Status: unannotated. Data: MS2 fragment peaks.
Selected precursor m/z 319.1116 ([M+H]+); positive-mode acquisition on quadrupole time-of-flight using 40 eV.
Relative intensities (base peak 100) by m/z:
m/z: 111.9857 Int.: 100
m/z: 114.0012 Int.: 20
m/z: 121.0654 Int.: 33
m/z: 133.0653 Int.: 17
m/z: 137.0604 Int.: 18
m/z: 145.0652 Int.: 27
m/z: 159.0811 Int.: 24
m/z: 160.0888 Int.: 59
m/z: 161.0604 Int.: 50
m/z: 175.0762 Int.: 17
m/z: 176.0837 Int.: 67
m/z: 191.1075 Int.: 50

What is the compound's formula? C16H18N2O3S
Give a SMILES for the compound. COc1cc(CC2CN(C(=O)c3cscn3)C2)cc(OC)c1
